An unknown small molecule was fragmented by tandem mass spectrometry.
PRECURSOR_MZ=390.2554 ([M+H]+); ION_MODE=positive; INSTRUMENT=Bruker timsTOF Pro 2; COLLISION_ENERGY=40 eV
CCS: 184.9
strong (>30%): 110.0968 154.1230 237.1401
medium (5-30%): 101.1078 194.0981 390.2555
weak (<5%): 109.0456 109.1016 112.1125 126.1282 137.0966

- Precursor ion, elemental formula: C22H33FN3O2+
- What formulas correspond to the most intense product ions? 237.1401 C13H18FN2O+; 154.1230 C9H16NO+; 110.0968 C7H12N+
- Which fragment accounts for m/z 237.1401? C13H18FN2O+
- Anyone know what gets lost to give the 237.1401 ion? C9H15NO
- Which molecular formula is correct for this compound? C22H32FN3O2
- Tentative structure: CC(CC(=O)N1CCCN(C(=O)Cc2cccc(F)c2)CC1)C1CCCNC1
- Give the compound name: 1-{4-[2-(3-fluorophenyl)acetyl]-1,4-diazepan-1-yl}-3-(piperidin-3-yl)butan-1-one
